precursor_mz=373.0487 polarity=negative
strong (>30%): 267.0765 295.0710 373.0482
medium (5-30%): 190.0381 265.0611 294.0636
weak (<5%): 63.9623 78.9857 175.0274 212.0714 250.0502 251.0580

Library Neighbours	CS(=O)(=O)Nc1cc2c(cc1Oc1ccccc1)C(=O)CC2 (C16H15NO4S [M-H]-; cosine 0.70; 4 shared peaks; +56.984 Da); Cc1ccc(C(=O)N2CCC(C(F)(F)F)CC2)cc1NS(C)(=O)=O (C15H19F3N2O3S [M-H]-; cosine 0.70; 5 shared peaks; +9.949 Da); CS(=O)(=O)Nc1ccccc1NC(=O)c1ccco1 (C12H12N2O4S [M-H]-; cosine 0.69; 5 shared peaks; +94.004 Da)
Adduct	[M-H]-
Neutral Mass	374.0573
Formula	C17H14N2O6S
Groups	aniline nitrogen; sulfonamide; benzene ring
Name	Iguratimod
Smiles	CS(=O)(=O)Nc1cc2occ(NC=O)c(=O)c2cc1Oc1ccccc1
Instrument	Orbitrap ID-X
Collision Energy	stepped or merged NCE 20/30/60
